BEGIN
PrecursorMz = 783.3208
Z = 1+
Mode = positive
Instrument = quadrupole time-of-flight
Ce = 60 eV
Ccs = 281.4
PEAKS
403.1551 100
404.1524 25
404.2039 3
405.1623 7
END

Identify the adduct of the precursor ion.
[2M+Na]+
What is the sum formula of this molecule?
C21H21FN4O2
